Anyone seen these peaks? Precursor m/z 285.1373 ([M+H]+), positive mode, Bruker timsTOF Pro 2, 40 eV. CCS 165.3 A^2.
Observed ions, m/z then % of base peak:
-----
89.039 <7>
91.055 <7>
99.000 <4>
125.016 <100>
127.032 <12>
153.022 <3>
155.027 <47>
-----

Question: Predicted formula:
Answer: C14H21ClN2O2
Question: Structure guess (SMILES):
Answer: COc1ccc(Cl)cc1CN1CCN(CCO)CC1
